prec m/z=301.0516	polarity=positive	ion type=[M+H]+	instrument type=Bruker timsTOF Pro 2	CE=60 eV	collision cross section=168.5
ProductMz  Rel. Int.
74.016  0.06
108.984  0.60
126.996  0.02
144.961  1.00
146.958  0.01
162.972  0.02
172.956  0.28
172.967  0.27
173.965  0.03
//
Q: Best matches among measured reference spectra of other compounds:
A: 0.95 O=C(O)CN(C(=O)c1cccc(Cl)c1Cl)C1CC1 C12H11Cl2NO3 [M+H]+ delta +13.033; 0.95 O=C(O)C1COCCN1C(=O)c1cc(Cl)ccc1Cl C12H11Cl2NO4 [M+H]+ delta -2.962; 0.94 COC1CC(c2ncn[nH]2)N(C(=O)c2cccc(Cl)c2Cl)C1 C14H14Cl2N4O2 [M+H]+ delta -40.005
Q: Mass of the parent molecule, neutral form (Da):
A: 300.0432
Q: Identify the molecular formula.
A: C13H14Cl2N2O2
Q: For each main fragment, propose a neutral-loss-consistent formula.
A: 172.956 C7H3Cl2O+, 144.961 C6H3Cl2+, 108.984 C6H2Cl+
Q: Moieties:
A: amide; lactam; benzene ring; aryl chloride
Q: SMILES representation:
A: O=C1CCCC(CNC(=O)c2cccc(Cl)c2Cl)N1
Q: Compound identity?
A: 2,3-dichloro-N-{[(2R)-6-oxopiperidin-2-yl]methyl}benzamide
